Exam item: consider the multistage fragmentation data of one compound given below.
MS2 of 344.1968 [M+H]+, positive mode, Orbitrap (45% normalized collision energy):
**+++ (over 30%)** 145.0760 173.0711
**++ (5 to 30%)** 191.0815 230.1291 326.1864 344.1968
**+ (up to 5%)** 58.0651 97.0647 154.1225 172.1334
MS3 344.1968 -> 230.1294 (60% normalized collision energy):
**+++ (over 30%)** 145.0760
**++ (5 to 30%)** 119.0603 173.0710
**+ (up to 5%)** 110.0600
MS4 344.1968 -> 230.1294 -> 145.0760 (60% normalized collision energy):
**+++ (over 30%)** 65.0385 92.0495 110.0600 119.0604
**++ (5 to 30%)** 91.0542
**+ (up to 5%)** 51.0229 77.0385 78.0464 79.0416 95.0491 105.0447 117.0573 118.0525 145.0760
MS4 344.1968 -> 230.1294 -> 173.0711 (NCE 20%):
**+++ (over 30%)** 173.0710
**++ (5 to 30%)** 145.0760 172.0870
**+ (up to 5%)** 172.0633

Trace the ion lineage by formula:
C19H26N3O3+ -(C6H10O2)-> C13H16N3O+ -(C4H7NO)-> C9H9N2+
C19H26N3O3+ -(C6H10O2)-> C13H16N3O+ -(C3H7N)-> C10H9N2O+
What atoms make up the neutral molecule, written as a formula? C19H25N3O3. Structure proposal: Cc1cccn2cc(CC(=O)N3CC(C)OC4(CCOCC4)C3)nc12.
